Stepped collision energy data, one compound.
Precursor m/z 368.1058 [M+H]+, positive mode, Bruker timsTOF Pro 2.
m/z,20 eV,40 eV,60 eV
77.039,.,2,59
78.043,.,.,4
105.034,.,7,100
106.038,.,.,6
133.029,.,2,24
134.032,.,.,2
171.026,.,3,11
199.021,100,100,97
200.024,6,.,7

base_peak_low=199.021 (C9H5F2O3+); base_peak_high=105.034 (C7H5O+)
{"fragments": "199.021 C9H5F2O3+; 171.026 C8H5F2O2+; 133.029 C8H5O2+; 105.034 C7H5O+; 77.039 C6H5+", "formula": "C16H15F2N3O5", "smiles": "Cc1noc(C2COCCN2C(=O)c2ccc3c(c2C)OC(F)(F)O3)n1"}
